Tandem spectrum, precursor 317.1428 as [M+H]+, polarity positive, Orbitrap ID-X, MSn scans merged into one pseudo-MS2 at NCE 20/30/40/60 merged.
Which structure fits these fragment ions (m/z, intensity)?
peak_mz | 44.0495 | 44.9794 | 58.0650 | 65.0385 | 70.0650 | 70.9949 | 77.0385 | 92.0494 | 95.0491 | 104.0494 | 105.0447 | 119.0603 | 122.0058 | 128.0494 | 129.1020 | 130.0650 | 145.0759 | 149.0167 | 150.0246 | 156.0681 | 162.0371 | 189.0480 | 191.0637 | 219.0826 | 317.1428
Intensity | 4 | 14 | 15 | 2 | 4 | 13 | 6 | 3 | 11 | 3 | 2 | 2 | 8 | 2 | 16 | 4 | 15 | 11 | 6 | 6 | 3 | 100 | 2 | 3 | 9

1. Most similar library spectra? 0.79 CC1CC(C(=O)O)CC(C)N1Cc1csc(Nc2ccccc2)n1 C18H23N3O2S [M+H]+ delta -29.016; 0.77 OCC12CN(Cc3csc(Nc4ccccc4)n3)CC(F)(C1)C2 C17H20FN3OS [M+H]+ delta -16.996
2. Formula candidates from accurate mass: C16H20N4OS (-0.8 ppm), C17H26Cl2O (-1.7 ppm), C11H23F2N2O4P (-2.6 ppm), C13H21FN4O2S (-4.4 ppm); 22 CHNOPSFCl formulas within 5 ppm
3. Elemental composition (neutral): C16H20N4OS
4. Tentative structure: C1(=O)C(N(C)Cc2csc(Nc3ccccc3)n2)CCN1C
